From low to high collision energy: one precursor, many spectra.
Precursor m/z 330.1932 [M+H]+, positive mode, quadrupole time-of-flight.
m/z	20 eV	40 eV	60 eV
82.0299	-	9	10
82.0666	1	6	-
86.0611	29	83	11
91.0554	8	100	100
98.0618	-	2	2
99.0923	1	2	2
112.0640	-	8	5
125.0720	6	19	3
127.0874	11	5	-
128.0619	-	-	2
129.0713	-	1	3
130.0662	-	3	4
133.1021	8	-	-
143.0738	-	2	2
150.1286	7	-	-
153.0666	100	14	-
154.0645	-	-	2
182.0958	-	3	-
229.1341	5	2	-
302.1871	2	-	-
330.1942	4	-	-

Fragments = 91.0554 C7H7+; 86.0611 C4H8NO+
Formula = C17H23N5O2
Smiles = CCC(CNC(=O)c1cn(CC(=O)N(C)C)nn1)c1ccccc1
